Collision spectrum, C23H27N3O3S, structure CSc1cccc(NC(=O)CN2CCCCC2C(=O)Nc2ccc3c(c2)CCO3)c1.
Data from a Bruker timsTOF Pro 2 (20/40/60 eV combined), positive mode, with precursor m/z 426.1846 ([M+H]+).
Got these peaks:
above 30% of base peak | 96.0810, 263.1217
5-30% | 84.0809, 148.0760, 259.1444, 265.1196, 426.1856
Ion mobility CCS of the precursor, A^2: 207.0
